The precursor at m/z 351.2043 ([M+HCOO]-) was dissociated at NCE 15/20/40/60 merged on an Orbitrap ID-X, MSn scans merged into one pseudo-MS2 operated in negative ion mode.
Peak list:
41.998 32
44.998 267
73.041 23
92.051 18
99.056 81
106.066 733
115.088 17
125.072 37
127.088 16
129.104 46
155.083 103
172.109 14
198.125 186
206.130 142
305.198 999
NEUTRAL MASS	306.2056
FRAGMENTS	305.198 C16H25N4O2-; 198.125 C9H16N3O2-; 106.066 C7H8N-
DIAGNOSTIC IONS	41.998 = cyanate
FORMULA	C16H26N4O2
SMILES	CC(C)C(N)C(=O)NCC(=O)NCCN(C)c1ccccc1
